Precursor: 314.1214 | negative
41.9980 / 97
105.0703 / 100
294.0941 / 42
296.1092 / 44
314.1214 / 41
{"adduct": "[M-H]-", "formula": "C18H21NO2S", "smiles": "c12ccsc1CCCC2(O)CNC(=O)Cc1cccc(C)c1", "name": "N-[(4-hydroxy-4,5,6,7-tetrahydro-1-benzothiophen-4-yl)methyl]-2-(3-methylphenyl)acetamide", "instrument": "Orbitrap ID-X", "collision_energy": "NCE 30"}
